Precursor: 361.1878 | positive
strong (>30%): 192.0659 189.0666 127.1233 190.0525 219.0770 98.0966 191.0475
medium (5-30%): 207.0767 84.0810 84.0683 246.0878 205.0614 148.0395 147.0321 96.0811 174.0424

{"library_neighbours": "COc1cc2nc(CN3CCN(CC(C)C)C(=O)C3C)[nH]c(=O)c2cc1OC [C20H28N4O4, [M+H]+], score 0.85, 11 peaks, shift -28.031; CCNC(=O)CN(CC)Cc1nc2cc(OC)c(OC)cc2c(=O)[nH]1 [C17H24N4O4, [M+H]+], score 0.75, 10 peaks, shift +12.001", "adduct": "[M+H]+", "neutral_mass": "360.1798", "formula": "C18H24N4O4", "fragments": "246.0878 C12H12N3O3+, 219.0770 C11H11N2O3+, 207.0767 C10H11N2O3+, 189.0666 C10H9N2O2+, 127.1233 C7H15N2+, 98.0966 C6H12N+, 84.0810 C5H10N+, 84.0683 C4H8N2+", "smiles": "N1CCN(Cc2nc3cc(OC)c(OC)cc3c(=O)[nH]2)C(C(C)C)C1=O", "instrument": "Bruker timsTOF Pro 2", "collision_energy": "60 eV", "ccs": "188.8"}
